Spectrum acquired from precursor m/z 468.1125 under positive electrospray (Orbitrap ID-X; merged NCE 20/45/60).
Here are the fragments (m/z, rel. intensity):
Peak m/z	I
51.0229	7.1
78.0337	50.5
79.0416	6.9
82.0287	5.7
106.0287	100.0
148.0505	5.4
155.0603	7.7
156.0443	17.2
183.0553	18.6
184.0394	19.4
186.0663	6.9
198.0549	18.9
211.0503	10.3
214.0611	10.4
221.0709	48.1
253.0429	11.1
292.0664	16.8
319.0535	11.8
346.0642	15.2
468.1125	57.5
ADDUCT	[M+H]+
NEUTRAL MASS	467.1052
FORMULA	C25H17N5O3S
FRAGMENTS	346.0642 C19H12N3O2S+; 319.0535 C18H11N2O2S+; 221.0709 C14H9N2O+; 106.0287 C6H4NO+; 78.0337 C5H4N+
GROUPS	amide; benzene ring; pyridine; furan; pyrimidine
SMILES	O=C(NN=Cc1ccc(Sc2nc3ccccc3c(=O)n2-c2ccccc2)o1)c1ccncc1
